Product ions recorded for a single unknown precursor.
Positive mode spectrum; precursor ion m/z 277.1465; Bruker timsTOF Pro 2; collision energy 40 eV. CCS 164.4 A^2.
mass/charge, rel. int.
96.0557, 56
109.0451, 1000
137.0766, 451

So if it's [M+H]+, the molecule itself is 277.1465 - 1.0073 = 276.1392 Da.
Mass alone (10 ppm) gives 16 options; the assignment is C14H17FN4O, error +2.1 ppm, RDBE 8.
The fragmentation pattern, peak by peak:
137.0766 C9H10F+, loss of C5H8N4O
109.0451 C7H6F+, loss of C7H12N4O; fluorobenzyl
96.0557 C4H6N3+, loss of C10H12FNO
Structure: CC(C)(C(=O)NCc1n[nH]c(C)n1)c1ccccc1F (C14H17FN4O).
Similar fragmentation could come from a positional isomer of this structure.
